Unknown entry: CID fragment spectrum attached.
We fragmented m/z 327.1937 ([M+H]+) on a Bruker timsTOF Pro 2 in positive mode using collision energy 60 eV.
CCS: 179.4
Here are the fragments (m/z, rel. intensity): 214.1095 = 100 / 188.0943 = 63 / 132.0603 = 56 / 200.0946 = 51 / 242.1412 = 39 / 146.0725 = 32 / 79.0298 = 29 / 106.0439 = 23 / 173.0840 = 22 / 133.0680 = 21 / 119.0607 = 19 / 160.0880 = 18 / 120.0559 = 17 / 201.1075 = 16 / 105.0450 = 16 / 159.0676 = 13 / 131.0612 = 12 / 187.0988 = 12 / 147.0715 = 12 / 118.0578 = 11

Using [M+H]+, the arithmetic 327.1937 - 1.0073 gives 326.1864 Da for M.
At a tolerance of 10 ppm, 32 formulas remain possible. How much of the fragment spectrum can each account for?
C15H27N4O2P -2.3 ppm, 72%
C17H22N6O +2.8 ppm, 76%
C16H27ClN4O -2.8 ppm, 61%
C17H22N6O was retained as the molecular formula: +2.8 ppm, RDBE 10, best fragment agreement.
Explained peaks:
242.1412 C13H16N5+, loss of C4H7NO
214.1095 C11H12N5+, loss of C6H11NO
200.0946 C10H10N5+, loss of C7H13NO
188.0943 C9H10N5+, loss of C8H13NO
173.0840 C9H9N4+, loss of C8H14N2O
160.0880 C9H10N3+, loss of C8H13N3O
146.0725 C8H8N3+, loss of C9H15N3O
119.0607 C7H7N2+, loss of C10H16N4O
79.0298 C4H3N2+, loss of C13H20N4O
Fragment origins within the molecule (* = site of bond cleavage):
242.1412 *C1CCCN(c2ccc(-n3ccc(C)n3)nn2)C1
160.0880 *c1ccc(N2CCCC(*)C2)nn1
79.0298 *n1ccc(C)n1
Final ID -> c1cc(C)nn1-c1ccc(N2CCCC(N3CCCC3=O)C2)nn1 | C17H22N6O
